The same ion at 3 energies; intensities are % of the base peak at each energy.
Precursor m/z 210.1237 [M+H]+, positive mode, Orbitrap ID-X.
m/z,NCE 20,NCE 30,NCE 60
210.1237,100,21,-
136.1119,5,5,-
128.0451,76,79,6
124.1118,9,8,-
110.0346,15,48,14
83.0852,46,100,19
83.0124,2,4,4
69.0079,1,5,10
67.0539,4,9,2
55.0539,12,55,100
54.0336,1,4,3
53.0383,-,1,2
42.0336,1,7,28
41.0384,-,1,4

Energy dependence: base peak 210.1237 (C10H16N3O2+) at low CE -> 55.0539 (C4H7+) at high CE.
FRAGMENTS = 128.0451 C4H6N3O2+, 110.0346 C4H4N3O+, 83.0852 C6H11+, 55.0539 C4H7+
FORMULA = C10H15N3O2
SMILES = Cc1c(C(=O)O)nnn1CC1CCCC1
NAME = 1-(cyclopentylmethyl)-5-methyl-1H-1,2,3-triazole-4-carboxylic acid
